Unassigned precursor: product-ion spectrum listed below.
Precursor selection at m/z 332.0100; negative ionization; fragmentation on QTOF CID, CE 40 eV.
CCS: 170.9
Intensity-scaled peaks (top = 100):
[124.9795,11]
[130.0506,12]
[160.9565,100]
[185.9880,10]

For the [M-H]- case the neutral comes to 332.0100 + 1.0073 = 333.0173 Da.
Of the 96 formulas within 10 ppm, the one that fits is C13H13Cl2NO5 (+0.6 ppm, RDBE 7).
Peak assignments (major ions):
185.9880 C8H6Cl2N-, loss of C5H6O5
160.9565 C6H3Cl2O-, loss of C7H9NO4
130.0506 C5H8NO3-, loss of C8H4Cl2O2
124.9795 C6H2ClO-, loss of C7H10ClNO4
Which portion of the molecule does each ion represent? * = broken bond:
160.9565 *Oc1ccc(Cl)c(Cl)c1
130.0506 *N1CCOC(C(=O)O)C1
Pretty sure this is O=C(O)C1CN(C(=O)COc2ccc(Cl)c(Cl)c2)CCO1 - formula checks out as C13H13Cl2NO5.
